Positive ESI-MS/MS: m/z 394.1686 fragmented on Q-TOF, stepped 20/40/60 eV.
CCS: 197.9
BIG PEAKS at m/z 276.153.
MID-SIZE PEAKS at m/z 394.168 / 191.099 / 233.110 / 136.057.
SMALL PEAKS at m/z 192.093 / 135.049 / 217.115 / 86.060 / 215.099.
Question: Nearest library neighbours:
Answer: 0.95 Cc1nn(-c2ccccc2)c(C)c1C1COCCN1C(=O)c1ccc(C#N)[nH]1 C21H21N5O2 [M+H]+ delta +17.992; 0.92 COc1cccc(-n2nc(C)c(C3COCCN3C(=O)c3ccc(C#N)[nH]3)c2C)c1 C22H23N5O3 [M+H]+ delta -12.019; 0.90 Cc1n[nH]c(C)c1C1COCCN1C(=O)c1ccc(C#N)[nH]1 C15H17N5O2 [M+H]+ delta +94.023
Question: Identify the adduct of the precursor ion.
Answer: [M+H]+
Question: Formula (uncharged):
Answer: C21H20FN5O2
Question: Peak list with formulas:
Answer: 276.153 C15H19FN3O+, 233.110 C13H14FN2O+, 191.099 C11H12FN2+
Question: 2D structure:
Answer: n1(-c2ccccc2F)nc(C)c(C2COCCN2C(=O)c2ccc(C#N)[nH]2)c1C
